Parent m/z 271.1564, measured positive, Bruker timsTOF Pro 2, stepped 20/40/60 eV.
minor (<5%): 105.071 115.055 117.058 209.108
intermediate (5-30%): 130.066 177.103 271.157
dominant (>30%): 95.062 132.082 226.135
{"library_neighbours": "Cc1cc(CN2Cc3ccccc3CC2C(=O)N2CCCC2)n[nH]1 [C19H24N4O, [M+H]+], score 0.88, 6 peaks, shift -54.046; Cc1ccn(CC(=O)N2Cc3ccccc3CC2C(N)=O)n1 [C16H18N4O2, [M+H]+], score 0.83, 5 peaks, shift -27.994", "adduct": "[M+H]+", "neutral_mass": "270.1481", "candidate_formulas": "C15H18N4O (+3.9 ppm), C9H20F2N4O3 (-4.5 ppm), C11H24ClFN2O2 (-7.1 ppm), C8H15FN10 (+9.6 ppm), C12H24F2O2S (+9.7 ppm); 16 CHNOPSFCl formulas within 10 ppm", "formula": "C15H18N4O", "smiles": "c1ccc2c(c1)CC(C(N)=O)N(Cc1n[nH]cc1C)C2"}
